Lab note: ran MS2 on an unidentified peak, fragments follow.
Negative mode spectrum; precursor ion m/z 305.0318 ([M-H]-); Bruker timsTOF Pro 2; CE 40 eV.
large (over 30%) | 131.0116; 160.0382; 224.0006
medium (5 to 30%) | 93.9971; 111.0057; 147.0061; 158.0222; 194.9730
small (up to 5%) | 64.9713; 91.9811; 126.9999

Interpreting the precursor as [M-H]- gives M = 305.0318 + 1.0073, i.e. 306.0391 Da.
Mass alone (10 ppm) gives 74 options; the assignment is C10H9F3N4O2S, error -2.5 ppm, RDBE 7.
Assign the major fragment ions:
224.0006 C7H5F3NO2S-, loss of C3H3N3
194.9730 C6H2F3O2S-, loss of C4H6N4
131.0116 C6H2F3-, loss of C4H6N4O2S
111.0057 C6HF2-, loss of C4H7FN4O2S
93.9971 CH4NO2S-, loss of C9H4F3N3
Likely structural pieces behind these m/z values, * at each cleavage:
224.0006 *N(C)S(=O)(=O)c1cc(F)c(F)c(F)c1
194.9730 *S(=O)(=O)c1cc(F)c(F)c(F)c1
131.0116 *c1cc(F)c(F)c(F)c1
93.9971 *N(C)S(*)(=O)=O
Formula C10H9F3N4O2S - structure CN(Cc1nnc[nH]1)S(=O)(=O)c1cc(F)c(F)c(F)c1.
